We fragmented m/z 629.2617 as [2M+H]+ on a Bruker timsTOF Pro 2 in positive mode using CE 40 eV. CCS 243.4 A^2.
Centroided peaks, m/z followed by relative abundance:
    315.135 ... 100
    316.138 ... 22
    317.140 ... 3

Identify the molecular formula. C17H18N2O4.
